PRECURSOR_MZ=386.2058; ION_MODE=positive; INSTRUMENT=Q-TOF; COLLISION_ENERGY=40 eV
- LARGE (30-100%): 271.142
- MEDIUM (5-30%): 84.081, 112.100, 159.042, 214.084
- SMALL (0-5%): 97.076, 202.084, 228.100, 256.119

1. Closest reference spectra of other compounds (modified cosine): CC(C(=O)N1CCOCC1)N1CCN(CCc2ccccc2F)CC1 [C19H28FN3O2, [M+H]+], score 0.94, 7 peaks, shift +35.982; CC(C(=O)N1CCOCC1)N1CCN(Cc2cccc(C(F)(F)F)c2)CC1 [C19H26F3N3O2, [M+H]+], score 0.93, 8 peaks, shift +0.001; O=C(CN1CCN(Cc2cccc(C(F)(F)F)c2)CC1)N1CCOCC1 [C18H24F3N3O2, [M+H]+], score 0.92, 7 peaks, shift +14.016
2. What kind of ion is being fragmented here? [M+H]+
3. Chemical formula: C19H26F3N3O2
4. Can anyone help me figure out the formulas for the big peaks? 271.142 C14H18F3N2+, 214.084 C11H11F3N+, 84.081 C5H10N+
5. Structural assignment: C1COCCN1C(=O)C(C)N1CCN(Cc2ccc(C(F)(F)F)cc2)CC1
